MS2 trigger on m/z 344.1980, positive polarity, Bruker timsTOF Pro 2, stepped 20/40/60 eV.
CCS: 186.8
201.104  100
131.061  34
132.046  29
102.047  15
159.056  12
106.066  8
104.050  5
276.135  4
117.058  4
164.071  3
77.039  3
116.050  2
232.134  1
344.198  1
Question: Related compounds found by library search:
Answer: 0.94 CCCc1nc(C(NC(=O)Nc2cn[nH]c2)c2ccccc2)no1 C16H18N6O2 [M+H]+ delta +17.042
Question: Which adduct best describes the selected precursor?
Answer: [M+H]+
Question: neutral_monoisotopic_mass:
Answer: 343.1896
Question: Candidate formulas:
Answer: C9H26FN9O2S (-2.0 ppm), C19H25N3O3 (+3.3 ppm), C17H27F2N3S (+3.9 ppm); 39 CHNOPSFCl formulas within 10 ppm
Question: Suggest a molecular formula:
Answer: C19H25N3O3
Question: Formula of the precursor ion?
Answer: C19H26N3O3+
Question: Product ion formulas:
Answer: 201.104 C12H13N2O+; 132.046 C8H6NO+; 131.061 C8H7N2+
Question: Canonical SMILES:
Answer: CCCc1nc(C(NC(=O)COC2CCCC2)c2ccccc2)no1
